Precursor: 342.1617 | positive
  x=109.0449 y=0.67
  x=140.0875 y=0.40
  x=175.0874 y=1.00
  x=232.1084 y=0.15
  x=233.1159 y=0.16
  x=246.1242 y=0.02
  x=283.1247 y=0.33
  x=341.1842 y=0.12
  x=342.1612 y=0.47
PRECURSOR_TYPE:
[M+H]+
Exact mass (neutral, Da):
341.1540
Which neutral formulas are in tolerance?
C11H22ClF2N7O (+0.5 ppm), C10H22F2N7O2P (+1.0 ppm), C19H20FN3O2 (+1.4 ppm), C17H25FNO3P (-3.5 ppm), C9H24ClN9OS (+9.1 ppm); 44 CHNOPSFCl formulas within 10 ppm
Formula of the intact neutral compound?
C19H20FN3O2
Which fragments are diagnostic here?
109.0449 = fluorobenzyl
Proper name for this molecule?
N-[(4-fluorophenyl)methyl]-N-methyl-2-[(2-oxo-1,2,3,4-tetrahydroquinolin-7-yl)amino]acetamide
Give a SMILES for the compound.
CN(Cc1ccc(F)cc1)C(=O)CNc1ccc2c(c1)NC(=O)CC2
Which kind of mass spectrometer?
Bruker timsTOF Pro 2
Energy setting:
20 eV
CCS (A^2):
185.0
